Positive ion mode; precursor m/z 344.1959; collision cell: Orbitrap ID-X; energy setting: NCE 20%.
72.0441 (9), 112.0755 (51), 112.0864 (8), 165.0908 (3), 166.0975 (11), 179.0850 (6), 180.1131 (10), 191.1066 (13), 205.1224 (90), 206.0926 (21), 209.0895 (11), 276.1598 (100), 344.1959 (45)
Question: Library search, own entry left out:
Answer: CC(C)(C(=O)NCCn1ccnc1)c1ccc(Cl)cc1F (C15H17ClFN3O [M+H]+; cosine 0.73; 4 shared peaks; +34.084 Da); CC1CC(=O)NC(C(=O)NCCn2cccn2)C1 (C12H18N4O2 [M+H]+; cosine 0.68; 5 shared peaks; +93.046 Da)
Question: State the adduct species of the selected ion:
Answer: [M+H]+
Question: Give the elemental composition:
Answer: C19H25N3O3
Question: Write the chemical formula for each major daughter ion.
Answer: 276.1598 C16H22NO3+; 206.0926 C10H12N3O2+; 205.1224 C13H17O2+; 191.1066 C12H15O2+; 112.0755 C6H10NO+
Question: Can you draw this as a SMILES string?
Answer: c1(C)c(C)c2c(c(C)c1O)CCC(C)(C(=O)NCCn1cccn1)O2
